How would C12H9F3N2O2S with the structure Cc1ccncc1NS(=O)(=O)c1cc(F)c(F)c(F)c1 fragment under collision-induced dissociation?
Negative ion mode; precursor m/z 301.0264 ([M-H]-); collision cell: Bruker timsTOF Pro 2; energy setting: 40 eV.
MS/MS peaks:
msms:
  107.061: 0.16
  111.005: 0.14
  131.012: 1.00
  147.006: 0.04
  194.973: 0.18
CCS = 155.9
